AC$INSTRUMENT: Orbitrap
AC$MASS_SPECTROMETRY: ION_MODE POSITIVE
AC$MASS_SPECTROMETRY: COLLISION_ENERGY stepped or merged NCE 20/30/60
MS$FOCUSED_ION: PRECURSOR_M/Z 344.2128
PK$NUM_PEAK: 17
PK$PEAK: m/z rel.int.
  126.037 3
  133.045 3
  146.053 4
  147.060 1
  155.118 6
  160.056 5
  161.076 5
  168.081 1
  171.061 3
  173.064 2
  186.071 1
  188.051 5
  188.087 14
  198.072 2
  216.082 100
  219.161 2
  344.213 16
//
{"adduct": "[M+H]+", "precursor_ion": "C20H27FN3O+", "formula": "C20H26FN3O", "rdbe": "9", "groups": "amide, tertiary amine, benzene ring, piperazine, aryl fluoride", "name": "1-[1-ETHYL-4-(4-FLUOROPHENYL)-1H-PYRROLE-2-CARBONYL]-4-PROPYLPIPERAZINE", "smiles": "CCCN1CCN(C(=O)c2cc(-c3ccc(F)cc3)cn2CC)CC1"}
